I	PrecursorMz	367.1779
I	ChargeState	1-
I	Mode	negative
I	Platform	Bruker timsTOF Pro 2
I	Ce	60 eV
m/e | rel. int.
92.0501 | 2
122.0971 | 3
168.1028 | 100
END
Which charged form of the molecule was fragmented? [M-H]-
Neutral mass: 368.1848
Neutral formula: C20H24N4O3
Which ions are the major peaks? 168.1028 C9H14NO2-
Which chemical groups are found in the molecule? carboxylic acid, amide, benzene ring, pyrrolidine
Can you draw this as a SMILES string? Cc1c(CC(=O)N2C(C(=O)O)CC3CCCCC32)nnn1-c1ccccc1
